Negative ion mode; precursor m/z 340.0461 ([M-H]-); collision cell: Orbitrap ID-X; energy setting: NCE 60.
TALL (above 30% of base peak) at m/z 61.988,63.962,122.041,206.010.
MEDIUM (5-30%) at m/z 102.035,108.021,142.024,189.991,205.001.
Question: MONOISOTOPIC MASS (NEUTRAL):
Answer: 341.0533
Question: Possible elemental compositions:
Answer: C15H13F2NO4S (+0.1 ppm), C11H12FN7OS2 (+1.5 ppm), C8H13F2N7O2S2 (-1.9 ppm), C8H17ClFNO10 (+2.6 ppm), C14H12FNO8 (-3.9 ppm); 52 CHNOPSFCl formulas within 5 ppm
Question: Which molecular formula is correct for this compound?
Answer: C15H13F2NO4S
Question: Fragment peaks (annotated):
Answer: 206.010 C7H6F2NO2S-; 205.001 C7H5F2NO2S-; 189.991 C7H4F2O2S-; 102.035 C7H4N-; 63.962 O2S-
Question: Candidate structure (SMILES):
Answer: O=C(O)c1cccc(CNS(=O)(=O)c2ccc(C(F)F)cc2)c1
